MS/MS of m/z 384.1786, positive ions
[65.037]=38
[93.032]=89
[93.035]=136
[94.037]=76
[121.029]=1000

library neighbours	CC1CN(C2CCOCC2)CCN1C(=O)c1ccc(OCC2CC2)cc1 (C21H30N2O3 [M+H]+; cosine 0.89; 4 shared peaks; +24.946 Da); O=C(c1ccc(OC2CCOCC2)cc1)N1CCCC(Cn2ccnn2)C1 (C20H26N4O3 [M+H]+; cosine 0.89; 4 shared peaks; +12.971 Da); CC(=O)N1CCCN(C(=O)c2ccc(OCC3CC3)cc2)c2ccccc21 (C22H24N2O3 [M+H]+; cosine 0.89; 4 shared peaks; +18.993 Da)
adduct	[M+Na]+
candidate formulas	C16H23F4N5 (+1.2 ppm), C20H27NO5 (+1.3 ppm), C14H28N5O4P (+4.1 ppm), C13H24FN7O4 (+5.5 ppm), C20H28ClN3O (-7.5 ppm); 44 CHNOPSFCl formulas within 10 ppm
formula	C20H27NO5
precursor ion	C20H27NNaO5+
smiles	O=C(O)CCN(C(=O)c1ccc(OC2CCCC2)cc1)C1CCOCC1
instrument	Bruker timsTOF Pro 2
collision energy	60 eV
ccs	206.3
